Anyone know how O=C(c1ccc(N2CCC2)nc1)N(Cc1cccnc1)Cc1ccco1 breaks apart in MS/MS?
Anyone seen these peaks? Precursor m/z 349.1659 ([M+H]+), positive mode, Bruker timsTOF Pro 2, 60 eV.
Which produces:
m (5-30%): 105.0452 [C6H5N2+], 133.0768 [C8H9N2+], 134.0842 [C8H10N2+], 160.0518
s (>30%): 78.0349 [C5H4N+], 81.0341 [C5H5O+], 93.0581 [C6H7N+], 94.0660 [C6H8N+], 106.0533 [C6H6N2+], 107.0609 [C6H7N2+], 133.0402 [C7H5N2O+], 161.0716 [C9H9N2O+]
